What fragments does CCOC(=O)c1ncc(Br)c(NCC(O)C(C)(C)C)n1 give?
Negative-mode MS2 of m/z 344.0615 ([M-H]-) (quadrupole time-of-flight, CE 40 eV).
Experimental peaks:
mz,intensity,formula
78.9186,999,Br-
92.0243,60,
136.0143,71,
164.0496,99,
243.9727,580,C7H7BrN3O2-
CCS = 196.1
